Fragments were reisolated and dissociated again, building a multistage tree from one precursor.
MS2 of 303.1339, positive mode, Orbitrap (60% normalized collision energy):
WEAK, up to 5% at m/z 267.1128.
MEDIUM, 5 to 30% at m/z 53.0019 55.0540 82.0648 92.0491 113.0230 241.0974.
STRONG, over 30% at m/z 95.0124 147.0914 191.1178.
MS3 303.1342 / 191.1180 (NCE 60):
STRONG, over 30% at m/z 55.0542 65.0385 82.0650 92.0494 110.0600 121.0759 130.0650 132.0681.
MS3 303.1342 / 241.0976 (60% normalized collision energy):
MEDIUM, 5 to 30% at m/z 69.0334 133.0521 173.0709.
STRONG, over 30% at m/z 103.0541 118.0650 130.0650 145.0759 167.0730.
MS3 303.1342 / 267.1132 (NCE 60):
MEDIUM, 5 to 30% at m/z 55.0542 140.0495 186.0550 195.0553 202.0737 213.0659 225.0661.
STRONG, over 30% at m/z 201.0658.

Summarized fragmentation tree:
C16H19N2O4+, minus C5H4O3 gives C11H15N2O+
C16H19N2O4+, minus C2H6O2 gives C14H13N2O2+
C16H19N2O4+, minus H4O2 gives C16H15N2O2+
ADDUCT	[M+H]+
FORMULA	C16H18N2O4
SMILES	O=C1CCCCN1c1cccc(NC(=O)C2(C(=O)O)CC2)c1
